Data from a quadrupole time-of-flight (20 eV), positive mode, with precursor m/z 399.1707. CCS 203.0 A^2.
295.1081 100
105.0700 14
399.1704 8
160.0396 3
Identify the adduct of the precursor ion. [M+H]+. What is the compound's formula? C25H22N2O3. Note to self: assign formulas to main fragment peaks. 295.1081 C17H15N2O3+; 105.0700 C8H9+. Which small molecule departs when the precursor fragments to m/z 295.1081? C8H8. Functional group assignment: amide; imide; benzene ring. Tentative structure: CC(c1ccccc1)N(C)C(=O)c1ccc(CN2C(=O)c3ccccc3C2=O)cc1.
